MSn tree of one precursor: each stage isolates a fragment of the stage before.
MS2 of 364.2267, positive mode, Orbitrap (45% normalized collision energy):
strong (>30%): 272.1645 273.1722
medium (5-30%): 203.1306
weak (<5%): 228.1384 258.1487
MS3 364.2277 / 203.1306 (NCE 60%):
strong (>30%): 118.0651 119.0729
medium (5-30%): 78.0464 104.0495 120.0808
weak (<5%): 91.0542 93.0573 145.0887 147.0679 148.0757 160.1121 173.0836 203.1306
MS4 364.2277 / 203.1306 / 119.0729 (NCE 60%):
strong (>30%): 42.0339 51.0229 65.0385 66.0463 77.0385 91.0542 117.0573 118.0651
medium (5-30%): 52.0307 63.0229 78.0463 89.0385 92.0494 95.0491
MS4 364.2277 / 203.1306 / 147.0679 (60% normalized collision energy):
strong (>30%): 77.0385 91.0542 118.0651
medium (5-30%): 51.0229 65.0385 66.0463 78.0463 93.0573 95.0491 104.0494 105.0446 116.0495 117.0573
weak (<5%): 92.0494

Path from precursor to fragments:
C24H30NO2+, minus C11H13O gives C13H17NO+, minus C5H8O gives C8H9N+
C24H30NO2+, minus C11H13O gives C13H17NO+, minus C4H8 gives C9H9NO+
adduct: [M+H]+
formula: C24H29NO2
class: Benzoquinolines
smiles: CC1(C)CC(=O)C2=C(C1)NC1=C(C(=O)CC(C)(C)C1)C2Cc1ccccc1
